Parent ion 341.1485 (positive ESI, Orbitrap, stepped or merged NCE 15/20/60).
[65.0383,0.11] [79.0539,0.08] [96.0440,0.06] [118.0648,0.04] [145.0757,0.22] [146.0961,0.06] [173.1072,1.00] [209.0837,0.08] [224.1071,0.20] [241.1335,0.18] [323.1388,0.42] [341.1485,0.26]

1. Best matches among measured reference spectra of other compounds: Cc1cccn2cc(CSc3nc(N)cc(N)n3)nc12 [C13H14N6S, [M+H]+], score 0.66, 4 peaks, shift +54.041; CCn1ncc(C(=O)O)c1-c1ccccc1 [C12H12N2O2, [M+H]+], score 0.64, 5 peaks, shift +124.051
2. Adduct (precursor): [M+H]+
3. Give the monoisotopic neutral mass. 340.1423
4. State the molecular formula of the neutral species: C19H20N2O4
5. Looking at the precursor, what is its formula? C19H21N2O4+
6. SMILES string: CCc1ccc(C2CC(c3ccco3)=NN2C(=O)CCC(=O)O)cc1
